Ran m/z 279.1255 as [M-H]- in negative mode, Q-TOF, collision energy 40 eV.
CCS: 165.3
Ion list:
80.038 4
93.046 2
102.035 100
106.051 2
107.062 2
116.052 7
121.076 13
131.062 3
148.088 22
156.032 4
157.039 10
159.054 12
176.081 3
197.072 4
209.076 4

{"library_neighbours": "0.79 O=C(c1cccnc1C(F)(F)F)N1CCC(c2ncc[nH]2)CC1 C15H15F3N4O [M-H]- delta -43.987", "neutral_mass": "280.1324", "formula": "C16H16N4O", "fragments": "148.088 C8H10N3-, 121.076 C7H9N2-, 102.035 C7H4N-", "smiles": "N#Cc1cccc(C(=O)N2CCCC(c3ccn[nH]3)C2)c1"}
